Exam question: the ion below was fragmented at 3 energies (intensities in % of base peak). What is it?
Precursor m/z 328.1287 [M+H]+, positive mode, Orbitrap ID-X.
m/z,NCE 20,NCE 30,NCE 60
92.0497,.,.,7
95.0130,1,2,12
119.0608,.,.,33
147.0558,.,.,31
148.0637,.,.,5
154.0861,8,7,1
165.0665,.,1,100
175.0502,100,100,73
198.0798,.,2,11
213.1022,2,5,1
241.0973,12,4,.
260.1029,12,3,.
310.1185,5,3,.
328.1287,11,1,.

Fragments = 260.1029 C13H14N3O3+; 175.0502 C9H7N2O2+; 147.0558 C8H7N2O+; 119.0608 C7H7N2+; 95.0130 C5H3O2+
Formula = C17H17N3O4
Smiles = Cn1c(=O)[nH]c2ccc(C(=O)N3CCOC(c4ccco4)C3)cc21
